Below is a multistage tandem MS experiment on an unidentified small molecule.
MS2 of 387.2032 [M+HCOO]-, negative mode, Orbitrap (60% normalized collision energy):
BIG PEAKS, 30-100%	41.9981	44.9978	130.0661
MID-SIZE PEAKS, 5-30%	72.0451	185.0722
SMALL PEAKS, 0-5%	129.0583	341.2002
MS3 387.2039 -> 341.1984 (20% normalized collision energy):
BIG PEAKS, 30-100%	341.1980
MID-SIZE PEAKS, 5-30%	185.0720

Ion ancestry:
C20H27N4O4- -(CH2O2)-> C19H25N4O2-
{"formula": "C19H26N4O2", "smiles": "CC(=O)N(C)C1CCN(C(=O)NCCc2cccc3[nH]ccc23)CC1"}
